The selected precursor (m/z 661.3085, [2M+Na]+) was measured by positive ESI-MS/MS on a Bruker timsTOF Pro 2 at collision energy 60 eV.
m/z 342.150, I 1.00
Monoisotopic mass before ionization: 319.1595
Which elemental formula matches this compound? C15H23F2NO4
